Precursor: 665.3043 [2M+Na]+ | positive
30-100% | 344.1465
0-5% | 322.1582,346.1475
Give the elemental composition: C17H23NO5. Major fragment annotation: 344.1465 C17H23NNaO5+. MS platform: Bruker timsTOF Pro 2. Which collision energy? 40 eV. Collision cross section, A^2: 254.8.
